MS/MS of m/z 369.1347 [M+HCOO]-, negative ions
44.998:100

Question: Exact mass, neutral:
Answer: 324.1368
Question: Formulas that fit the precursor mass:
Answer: C20H20O4 (+1.0 ppm), C13H20N6O2S (-1.1 ppm), C10H18F2N6O4 (+2.3 ppm); 20 CHNOPSFCl formulas within 5 ppm
Question: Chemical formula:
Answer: C13H20N6O2S
Question: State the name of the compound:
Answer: N-methyl-N-[1-(7-methyl-7H-purin-6-yl)piperidin-4-yl]methanesulfonamide
Question: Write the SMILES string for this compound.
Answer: Cn1cnc2ncnc(N3CCC(N(C)S(C)(=O)=O)CC3)c21
Question: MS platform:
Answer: Orbitrap ID-X
Question: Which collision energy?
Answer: NCE 20%
